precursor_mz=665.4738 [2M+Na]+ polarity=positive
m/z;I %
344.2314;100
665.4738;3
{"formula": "C18H31N3O2", "fragments": "344.2314 C18H31N3NaO2+", "instrument": "Bruker timsTOF Pro 2", "collision_energy": "20/40/60 eV combined", "ccs": "283.2"}
